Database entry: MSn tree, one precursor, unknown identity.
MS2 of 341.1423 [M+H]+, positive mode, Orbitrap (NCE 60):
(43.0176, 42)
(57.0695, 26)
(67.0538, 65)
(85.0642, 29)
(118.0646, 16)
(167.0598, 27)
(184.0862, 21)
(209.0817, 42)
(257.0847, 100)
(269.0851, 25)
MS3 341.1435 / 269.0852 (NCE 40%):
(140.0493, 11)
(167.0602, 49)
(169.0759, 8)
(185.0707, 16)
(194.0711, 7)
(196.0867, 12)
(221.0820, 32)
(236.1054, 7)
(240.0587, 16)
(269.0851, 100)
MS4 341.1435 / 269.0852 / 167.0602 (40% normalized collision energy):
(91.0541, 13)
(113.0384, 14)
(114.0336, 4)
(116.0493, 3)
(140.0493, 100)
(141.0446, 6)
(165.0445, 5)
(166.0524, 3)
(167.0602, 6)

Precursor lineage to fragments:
C18H21N4OS+, minus C4H8O gives C14H13N4S+
FORMULA: C18H20N4OS
SMILES: N#Cc1c(NCC2CCCO2)nc(SC)nc1-c1ccc(C)cc1
